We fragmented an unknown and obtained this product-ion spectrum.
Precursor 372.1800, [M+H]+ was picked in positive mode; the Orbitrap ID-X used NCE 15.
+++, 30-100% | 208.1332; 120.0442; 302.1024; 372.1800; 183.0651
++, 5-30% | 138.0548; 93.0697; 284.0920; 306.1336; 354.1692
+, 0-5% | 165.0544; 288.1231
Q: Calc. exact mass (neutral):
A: 371.1733
Q: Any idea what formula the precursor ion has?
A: C21H26NO5+
Q: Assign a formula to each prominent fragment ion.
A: 302.1024 C16H16NO5+, 208.1332 C12H18NO2+, 120.0442 C7H6NO+
Q: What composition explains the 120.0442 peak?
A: C7H6NO+
Q: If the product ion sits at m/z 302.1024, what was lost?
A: C5H10
Q: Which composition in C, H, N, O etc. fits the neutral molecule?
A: C21H25NO5
Q: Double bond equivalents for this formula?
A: 10
Q: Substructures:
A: ester; lactone; amide; benzene ring
Q: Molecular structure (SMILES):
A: CCCCCOC(=O)c1ccc(NC(=O)C2C3CC4OC(=O)C2C4C3)cc1
